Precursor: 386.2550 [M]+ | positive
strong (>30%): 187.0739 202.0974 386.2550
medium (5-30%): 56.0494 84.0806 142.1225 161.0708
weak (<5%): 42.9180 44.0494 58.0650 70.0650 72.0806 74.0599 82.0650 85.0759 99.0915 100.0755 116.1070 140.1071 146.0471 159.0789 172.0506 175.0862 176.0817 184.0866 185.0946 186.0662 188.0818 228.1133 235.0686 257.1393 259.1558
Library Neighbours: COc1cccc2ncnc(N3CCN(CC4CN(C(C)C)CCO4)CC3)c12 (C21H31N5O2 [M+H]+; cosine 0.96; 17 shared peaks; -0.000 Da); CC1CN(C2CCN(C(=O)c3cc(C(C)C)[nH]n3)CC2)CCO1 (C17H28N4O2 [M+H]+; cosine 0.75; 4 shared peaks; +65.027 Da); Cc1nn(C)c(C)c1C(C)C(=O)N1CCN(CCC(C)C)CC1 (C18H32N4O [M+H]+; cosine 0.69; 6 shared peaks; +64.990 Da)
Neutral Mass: 386.2569
Formula: C23H34N2O3
Fragments: 228.1133 C15H16O2+; 161.0708 C9H9N2O+; 142.1225 C8H16NO+; 100.0755 C5H10NO+; 84.0806 C5H10N+; 82.0650 C5H8N+; 58.0650 C3H8N+; 56.0494 C3H6N+
Groups: amide; methoxy; tertiary amine; benzene ring; piperidine
Smiles: COc1ccccc1C(CNC(=O)C1(C2CC2)CCOCC1)N1CCCCC1
Instrument: Orbitrap ID-X
Collision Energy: stepped or merged NCE 20/45/60
